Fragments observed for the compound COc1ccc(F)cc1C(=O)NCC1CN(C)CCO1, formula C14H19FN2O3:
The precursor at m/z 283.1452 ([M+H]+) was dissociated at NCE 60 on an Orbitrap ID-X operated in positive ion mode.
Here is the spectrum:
58.0649   31 "C3H8N+"
70.0649   37 "C4H8N+"
86.0962   36 "C5H12N+"
95.0490   52 "C6H7O+"
97.0447   177 "C6H6F+"
110.0161   171 "C6H3FO+"
113.0396   180 "C6H6FO+"
114.0913   54 "C6H12NO+"
123.0352   159
125.0397   33 "C7H6FO+"
153.0347   1000 "C8H6FO2+"
156.0218   75
